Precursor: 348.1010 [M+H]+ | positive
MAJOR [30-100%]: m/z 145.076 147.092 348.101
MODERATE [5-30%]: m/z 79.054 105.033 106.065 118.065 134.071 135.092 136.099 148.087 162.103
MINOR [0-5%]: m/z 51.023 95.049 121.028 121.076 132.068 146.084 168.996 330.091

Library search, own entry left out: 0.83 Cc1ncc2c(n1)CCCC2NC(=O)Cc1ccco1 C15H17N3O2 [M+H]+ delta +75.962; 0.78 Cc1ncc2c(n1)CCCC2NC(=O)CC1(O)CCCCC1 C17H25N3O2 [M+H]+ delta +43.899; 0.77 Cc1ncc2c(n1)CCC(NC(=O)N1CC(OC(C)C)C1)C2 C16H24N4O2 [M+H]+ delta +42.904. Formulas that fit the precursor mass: C16H17N3O4S (-0.7 ppm), C17H10FN7O (+1.8 ppm), C24H13NO2 (-2.6 ppm), C15H20F2NO2PS (+4.8 ppm), C12H24F2NO2PS2 (-4.9 ppm); 44 CHNOPSFCl formulas within 5 ppm. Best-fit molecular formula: C16H17N3O4S. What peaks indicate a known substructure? 105.033 = benzoyl. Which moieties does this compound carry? carboxylic acid; sulfonamide; benzene ring; pyrimidine. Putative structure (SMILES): c1ccc(S(=O)(=O)NC2CCc3nc(C)ncc3C2)cc1C(=O)O. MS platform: Orbitrap ID-X, MSn scans merged into one pseudo-MS2. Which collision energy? merged NCE 15/20/40/60.
